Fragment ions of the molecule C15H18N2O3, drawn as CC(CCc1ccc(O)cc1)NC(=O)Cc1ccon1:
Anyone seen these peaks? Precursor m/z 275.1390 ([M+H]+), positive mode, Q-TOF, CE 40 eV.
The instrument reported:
strong (>30%): 107.0496
medium (5-30%): 110.0241 82.0291 77.0389
weak (<5%): 79.0543
CCS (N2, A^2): 157.9
